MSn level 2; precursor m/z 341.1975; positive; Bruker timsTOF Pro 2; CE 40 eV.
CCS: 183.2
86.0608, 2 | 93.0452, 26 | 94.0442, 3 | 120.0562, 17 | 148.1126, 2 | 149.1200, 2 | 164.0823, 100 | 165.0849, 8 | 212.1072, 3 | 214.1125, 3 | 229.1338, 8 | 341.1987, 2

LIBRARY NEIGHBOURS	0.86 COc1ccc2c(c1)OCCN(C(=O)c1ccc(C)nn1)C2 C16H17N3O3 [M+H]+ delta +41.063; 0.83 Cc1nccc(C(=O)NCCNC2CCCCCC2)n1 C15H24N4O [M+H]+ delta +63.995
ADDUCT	[M+H]+
NEUTRAL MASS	340.1899
FORMULA	C19H24N4O2
PRECURSOR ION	C19H25N4O2+
FRAGMENTS	164.0823 C8H10N3O+; 120.0562 C6H6N3+
GROUPS	amide; benzene ring; morpholine; pyrimidine
SMILES	CC(C)c1cccc(N(C)C(=O)c2ccnc(N3CCOCC3)n2)c1
